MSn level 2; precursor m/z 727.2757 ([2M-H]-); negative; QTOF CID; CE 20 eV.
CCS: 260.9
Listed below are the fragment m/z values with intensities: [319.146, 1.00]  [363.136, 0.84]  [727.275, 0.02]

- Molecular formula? C21H20N2O4
- Top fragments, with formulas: 363.136 C21H19N2O4-; 319.146 C20H19N2O2-
- Proposed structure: O=C1CCCc2cc(C(=O)N3CCc4ccccc4C3C(=O)O)ccc2N1
